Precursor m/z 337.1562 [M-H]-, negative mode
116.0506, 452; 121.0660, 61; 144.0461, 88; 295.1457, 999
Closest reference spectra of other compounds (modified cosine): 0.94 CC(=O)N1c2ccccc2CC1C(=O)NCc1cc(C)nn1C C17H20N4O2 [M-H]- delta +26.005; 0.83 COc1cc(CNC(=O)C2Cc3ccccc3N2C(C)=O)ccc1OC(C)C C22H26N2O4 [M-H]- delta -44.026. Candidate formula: C20H22N2O3. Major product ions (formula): 295.1457 C18H19N2O2-, 144.0461 C9H6NO-, 121.0660 C8H9O-, 116.0506 C8H6N-. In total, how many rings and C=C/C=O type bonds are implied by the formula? 11. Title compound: (2S)-1-acetyl-N-[(3-methoxy-5-methylphenyl)methyl]-2,3-dihydro-1H-indole-2-carboxamide. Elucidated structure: COc1cc(C)cc(CNC(=O)C2Cc3ccccc3N2C(C)=O)c1. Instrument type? Bruker timsTOF Pro 2. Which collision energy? stepped 20/40/60 eV. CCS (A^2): 184.7.
